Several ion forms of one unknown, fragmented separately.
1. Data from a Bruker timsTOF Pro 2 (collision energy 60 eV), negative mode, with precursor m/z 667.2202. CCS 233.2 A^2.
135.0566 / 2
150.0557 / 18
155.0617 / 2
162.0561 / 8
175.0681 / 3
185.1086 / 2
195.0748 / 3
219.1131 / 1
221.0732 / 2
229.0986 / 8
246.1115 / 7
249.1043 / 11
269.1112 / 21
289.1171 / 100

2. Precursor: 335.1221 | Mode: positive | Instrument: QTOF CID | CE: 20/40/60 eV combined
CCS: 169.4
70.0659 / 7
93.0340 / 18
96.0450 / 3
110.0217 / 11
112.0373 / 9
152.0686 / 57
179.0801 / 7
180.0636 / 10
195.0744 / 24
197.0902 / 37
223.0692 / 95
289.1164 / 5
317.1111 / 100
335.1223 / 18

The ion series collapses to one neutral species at 334.1137 from 667.2202 as [2M-H]-; 334.1148 from 335.1221 as [M+H]+.
{"formula": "C14H17F3N2O4", "fragments": "from the [M+H]+ precursor, 317.1111 C14H16F3N2O3+, 223.0692 C8H10F3N2O2+, 197.0902 C7H12F3N2O+, 195.0744 C7H10F3N2O+, 152.0686 C6H9F3N+", "smiles": "O=C1C(NC(=O)C2(C(=O)O)CC=CC2)CCCN1CC(F)(F)F"}
